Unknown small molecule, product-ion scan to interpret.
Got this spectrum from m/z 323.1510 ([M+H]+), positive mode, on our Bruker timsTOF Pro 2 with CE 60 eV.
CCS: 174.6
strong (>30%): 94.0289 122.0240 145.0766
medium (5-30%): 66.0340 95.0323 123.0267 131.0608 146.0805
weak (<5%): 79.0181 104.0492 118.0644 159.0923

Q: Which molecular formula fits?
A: C18H18N4O2
Q: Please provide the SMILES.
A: N#Cc1ccccc1N1CCCN(C(=O)c2ccc(O)nc2)CC1
